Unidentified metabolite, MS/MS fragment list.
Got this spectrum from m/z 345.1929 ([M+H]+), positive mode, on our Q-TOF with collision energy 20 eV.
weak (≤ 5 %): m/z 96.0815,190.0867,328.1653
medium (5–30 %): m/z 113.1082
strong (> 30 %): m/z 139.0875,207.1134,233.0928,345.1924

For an [M+H]+ ion, the uncharged species has mass 345.1929 - 1.0073 = 344.1856 Da.
Considering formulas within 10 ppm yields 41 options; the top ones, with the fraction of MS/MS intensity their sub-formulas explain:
C11H24N10OS +0.3 ppm, 100%
C18H24N4O3 +2.3 ppm, 100%
C13H25ClN8O +4.8 ppm, 100%
Rather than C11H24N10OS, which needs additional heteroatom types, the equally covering C18H24N4O3 is selected (+2.3 ppm, RDBE 9).
Working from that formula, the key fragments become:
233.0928 C12H13N2O3+, loss of C6H12N2
207.1134 C11H15N2O2+, loss of C7H10N2O
139.0875 C7H11N2O+, loss of C11H14N2O2
113.1082 C6H13N2+, loss of C12H12N2O3
96.0815 C6H10N+, loss of C12H15N3O3
Candidate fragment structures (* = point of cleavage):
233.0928 *C(=O)NCc1ccc(C(=O)OC)c(C2CC2)n1
207.1134 *NCc1ccc(C(=O)OC)c(C2CC2)n1
139.0875 *C(=O)NCC12CC(CN1)C2
113.1082 *NCC12CC(CN1)C2
Record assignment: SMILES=O(C)C(=O)c1ccc(CNC(=O)NCC23CC(CN2)C3)nc1C1CC1; formula=C18H24N4O3
